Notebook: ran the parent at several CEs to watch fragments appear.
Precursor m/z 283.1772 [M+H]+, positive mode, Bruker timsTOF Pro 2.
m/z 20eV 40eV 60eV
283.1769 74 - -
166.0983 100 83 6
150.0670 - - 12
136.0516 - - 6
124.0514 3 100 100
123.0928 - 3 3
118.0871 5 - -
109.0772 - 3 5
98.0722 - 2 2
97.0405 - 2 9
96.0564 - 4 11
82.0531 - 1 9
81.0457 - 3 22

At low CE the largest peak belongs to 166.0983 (C8H12N3O+); by high CE, 124.0514 (C5H6N3O+) is largest.
Identify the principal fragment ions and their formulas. 166.0983 C8H12N3O+, 150.0670 C7H8N3O+, 124.0514 C5H6N3O+, 96.0564 C4H6N3+, 81.0457 C4H5N2+
Predicted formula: C13H22N4O3
Which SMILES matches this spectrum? CC(C)c1nn(C)cc1NC(=O)NC1(CO)CCOC1
Identify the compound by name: 1-[3-(hydroxymethyl)oxolan-3-yl]-3-[1-methyl-3-(propan-2-yl)-1H-pyrazol-4-yl]urea
